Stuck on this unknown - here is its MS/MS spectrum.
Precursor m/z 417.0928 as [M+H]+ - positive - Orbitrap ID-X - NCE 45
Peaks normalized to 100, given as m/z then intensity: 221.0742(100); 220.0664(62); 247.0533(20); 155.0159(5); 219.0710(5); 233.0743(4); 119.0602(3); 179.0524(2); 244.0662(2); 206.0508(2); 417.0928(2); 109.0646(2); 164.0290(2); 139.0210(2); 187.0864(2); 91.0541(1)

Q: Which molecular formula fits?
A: C20H20N2O4S2
Q: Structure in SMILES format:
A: COc1ccc(-c2nc(NC(=O)CS(=O)(=O)c3ccc(C)cc3)sc2C)cc1
